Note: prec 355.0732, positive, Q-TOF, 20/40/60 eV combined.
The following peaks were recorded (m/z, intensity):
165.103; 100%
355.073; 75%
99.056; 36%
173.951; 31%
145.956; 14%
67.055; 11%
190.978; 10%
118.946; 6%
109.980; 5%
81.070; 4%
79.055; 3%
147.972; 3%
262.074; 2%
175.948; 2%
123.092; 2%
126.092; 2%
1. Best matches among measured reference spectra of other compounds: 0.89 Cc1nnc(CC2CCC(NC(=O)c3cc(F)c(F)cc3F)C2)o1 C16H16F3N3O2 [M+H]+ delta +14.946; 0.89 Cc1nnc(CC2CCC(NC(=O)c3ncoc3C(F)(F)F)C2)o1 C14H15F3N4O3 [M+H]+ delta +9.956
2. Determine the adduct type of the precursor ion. [M+H]+
3. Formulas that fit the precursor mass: C15H16Cl2N4O2 (+2.5 ppm), C15H15FN2O5S (-7.5 ppm), C7H12F5N6O3P (+8.6 ppm), C10H18ClF3N2O4S (+8.8 ppm); 142 CHNOPSFCl formulas within 10 ppm
4. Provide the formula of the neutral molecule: C15H16Cl2N4O2
5. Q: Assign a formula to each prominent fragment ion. 190.978 C6H5Cl2N2O+, 173.951 C6H2Cl2NO+, 165.103 C9H13N2O+, 145.956 C5H2Cl2N+, 109.980 C5HClN+, 99.056 C4H7N2O+, 81.070 C6H9+, 67.055 C5H7+
6. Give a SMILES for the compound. c1(CC2CCC(NC(=O)c3c(Cl)cncc3Cl)C2)nnc(C)o1
